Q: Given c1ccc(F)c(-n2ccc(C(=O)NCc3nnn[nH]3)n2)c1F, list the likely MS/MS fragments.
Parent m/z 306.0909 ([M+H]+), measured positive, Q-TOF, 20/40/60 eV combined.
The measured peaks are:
        m/z intensidade  atribuição
===================================
   113.0201          11     C6H3F2+
   125.0202           2
   139.0229          13
   152.0309          10
   159.0357           3    C9H4FN2+
   179.0421          16   C9H5F2N2+
   206.0526          11  C10H6F2N3+
   207.0370         100 C10H5F2N2O+
   231.0467           2
   236.0633           3 C11H8F2N3O+
   306.0910           6 C12H10F2N7O+
